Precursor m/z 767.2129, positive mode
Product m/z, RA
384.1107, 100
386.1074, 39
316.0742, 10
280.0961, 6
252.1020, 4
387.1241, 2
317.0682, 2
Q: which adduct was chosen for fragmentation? [2M+H]+. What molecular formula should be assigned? C20H18ClN3O3. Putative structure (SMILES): O=C(Cc1cc(Cl)c2c(c1)OCCO2)Nc1cccc(Cn2ccnc2)c1. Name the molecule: 2-(8-chloro-2,3-dihydro-1,4-benzodioxin-6-yl)-N-{3-[(1H-imidazol-1-yl)methyl]phenyl}acetamide. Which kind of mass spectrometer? Bruker timsTOF Pro 2. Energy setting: stepped 20/40/60 eV. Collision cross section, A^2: 256.3.
